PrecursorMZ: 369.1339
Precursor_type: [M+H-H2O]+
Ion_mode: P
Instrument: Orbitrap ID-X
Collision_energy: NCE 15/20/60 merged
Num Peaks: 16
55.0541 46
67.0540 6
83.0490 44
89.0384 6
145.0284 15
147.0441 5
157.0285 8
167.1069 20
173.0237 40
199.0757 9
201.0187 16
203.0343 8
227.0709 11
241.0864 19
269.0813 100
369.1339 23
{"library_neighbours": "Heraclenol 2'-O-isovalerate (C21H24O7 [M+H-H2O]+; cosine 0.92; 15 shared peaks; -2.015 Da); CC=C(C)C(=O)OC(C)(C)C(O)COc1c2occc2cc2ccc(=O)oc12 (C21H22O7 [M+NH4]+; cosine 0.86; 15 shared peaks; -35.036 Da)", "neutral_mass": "386.1366", "candidate_formulas": "C17H19ClN8O (+0.4 ppm), C17H18F4N4O2 (+1.6 ppm), C21H22O7 (+1.6 ppm); 63 CHNOPSFCl formulas within 5 ppm", "formula": "C21H22O7", "fragments": "269.0813 C16H13O4+, 241.0864 C15H13O3+, 227.0709 C14H11O3+, 201.0187 C11H5O4+, 173.0237 C10H5O3+, 167.1069 C10H15O2+, 83.0490 C5H7O+, 55.0541 C4H7+", "class": "Phenylpropanoids and polyketides > Coumarins and derivatives > Furanocoumarins", "name": "Tomasin", "smiles": "CC=C(C)C(=O)OC(COc1c2occc2cc2ccc(=O)oc12)C(C)(C)O"}
